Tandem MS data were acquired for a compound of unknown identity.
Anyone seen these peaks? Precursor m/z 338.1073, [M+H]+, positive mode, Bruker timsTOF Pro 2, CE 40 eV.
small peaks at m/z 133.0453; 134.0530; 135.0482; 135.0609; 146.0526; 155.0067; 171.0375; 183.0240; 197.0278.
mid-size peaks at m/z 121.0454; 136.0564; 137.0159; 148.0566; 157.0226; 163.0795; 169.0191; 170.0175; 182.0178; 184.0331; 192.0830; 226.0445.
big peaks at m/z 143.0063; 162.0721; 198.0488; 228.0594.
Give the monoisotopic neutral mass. 337.0993
Ion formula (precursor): C16H18ClFN3O2+
Propose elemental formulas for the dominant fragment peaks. 228.0594 C11H12ClFNO+, 198.0488 C10H10ClFN+, 162.0721 C10H9FN+, 157.0226 C8H7ClF+, 143.0063 C7H5ClF+
Which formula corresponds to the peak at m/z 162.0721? C10H9FN+
Which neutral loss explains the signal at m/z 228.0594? C5H6N2O
What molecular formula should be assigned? C16H17ClFN3O2
Rings/DBs: 9
What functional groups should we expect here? tertiary amine; benzene ring; morpholine; aryl fluoride; aryl chloride
Molecular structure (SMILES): Fc1ccc(C2CN(Cc3noc(C4CC4)n3)CCO2)c(Cl)c1
Which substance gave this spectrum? 2-(2-chloro-4-fluorophenyl)-4-[(5-cyclopropyl-1,2,4-oxadiazol-3-yl)methyl]morpholine
